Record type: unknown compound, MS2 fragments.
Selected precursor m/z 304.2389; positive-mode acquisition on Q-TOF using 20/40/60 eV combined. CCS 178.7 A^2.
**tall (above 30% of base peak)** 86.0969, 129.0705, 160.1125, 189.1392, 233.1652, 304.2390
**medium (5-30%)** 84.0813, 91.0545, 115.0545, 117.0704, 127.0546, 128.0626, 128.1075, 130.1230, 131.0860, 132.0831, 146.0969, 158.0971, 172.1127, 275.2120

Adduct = [M+H]+
Formula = C18H29N3O
Smiles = C1CC1N(C)CC(O)CN1CC(CN)C(c2ccccc2)C1
